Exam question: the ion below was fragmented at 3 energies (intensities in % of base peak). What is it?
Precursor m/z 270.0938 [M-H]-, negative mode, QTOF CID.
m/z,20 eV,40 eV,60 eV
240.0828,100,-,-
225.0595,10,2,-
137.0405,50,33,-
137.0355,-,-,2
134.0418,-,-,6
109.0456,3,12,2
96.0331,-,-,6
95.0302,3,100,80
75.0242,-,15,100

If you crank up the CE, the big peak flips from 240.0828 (C15H11FNO-) to 75.0242 (C6H3-).
Top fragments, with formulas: 240.0828 C15H11FNO-, 95.0302 C6H4F-, 75.0242 C6H3-
Molecular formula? C16H14FNO2
Structure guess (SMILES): O=C(NC1(c2ccccc2)COC1)c1cccc(F)c1
